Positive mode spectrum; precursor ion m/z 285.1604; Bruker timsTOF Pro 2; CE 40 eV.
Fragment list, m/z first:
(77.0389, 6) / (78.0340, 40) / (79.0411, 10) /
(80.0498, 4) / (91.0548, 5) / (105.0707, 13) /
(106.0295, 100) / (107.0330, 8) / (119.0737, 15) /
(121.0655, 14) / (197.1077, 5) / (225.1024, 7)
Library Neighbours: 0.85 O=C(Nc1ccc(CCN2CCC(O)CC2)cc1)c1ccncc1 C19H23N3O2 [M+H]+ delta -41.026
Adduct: [M+H]+
Neutral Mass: 284.1525
Formula: C17H20N2O2
Smiles: CC(C)OCc1cccc(CNC(=O)c2ccncc2)c1
